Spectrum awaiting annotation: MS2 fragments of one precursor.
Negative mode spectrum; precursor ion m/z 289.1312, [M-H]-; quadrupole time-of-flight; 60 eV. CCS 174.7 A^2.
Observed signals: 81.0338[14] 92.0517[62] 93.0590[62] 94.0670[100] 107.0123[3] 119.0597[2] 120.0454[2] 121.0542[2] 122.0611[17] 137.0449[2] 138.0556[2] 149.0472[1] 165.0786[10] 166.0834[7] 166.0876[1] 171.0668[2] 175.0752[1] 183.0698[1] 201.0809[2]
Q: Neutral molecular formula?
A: C14H18N4O3
Q: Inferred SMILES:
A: Cc1c(C(=O)Nc2cnn(C)c2)[nH]c(C)c1C(=O)OCC
